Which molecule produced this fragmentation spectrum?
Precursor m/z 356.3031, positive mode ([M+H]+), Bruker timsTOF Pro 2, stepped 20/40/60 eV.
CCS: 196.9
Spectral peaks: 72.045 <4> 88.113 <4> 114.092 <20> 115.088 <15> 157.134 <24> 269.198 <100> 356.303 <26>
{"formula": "C18H37N5O2", "smiles": "C(CN1CCN(C(=O)N(CC)C(C)C)CC1)NC(=O)N(CC)C(C)C", "name": "N-ethyl-4-(2-{[ethyl(propan-2-yl)carbamoyl]amino}ethyl)-N-(propan-2-yl)piperazine-1-carboxamide"}
